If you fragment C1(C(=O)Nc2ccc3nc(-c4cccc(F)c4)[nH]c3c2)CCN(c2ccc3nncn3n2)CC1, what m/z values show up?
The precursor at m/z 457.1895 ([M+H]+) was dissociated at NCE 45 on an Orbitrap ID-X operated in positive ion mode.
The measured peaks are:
# tall (over 30%)
148.0617, 202.1087, 228.0933, 230.1038
# medium (5 to 30%)
82.0650, 121.0508, 174.0776
# short (up to 5%)
457.1890
